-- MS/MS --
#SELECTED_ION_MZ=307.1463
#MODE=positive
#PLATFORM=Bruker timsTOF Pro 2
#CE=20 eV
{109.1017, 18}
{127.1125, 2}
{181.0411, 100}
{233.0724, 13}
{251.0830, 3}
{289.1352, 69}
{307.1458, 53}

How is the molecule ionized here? [M+H]+
Formula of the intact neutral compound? C16H19FN2O3
Interpreted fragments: 289.1352 C16H18FN2O2+; 251.0830 C12H12FN2O3+; 233.0724 C12H10FN2O2+; 181.0411 C8H6FN2O2+; 109.1017 C8H13+
What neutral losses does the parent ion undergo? H2O (water) to 289.1352
Assigned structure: CC1(C)CC(n2ncc3c(O)ccc(F)c3c2=O)C(C)(C)O1
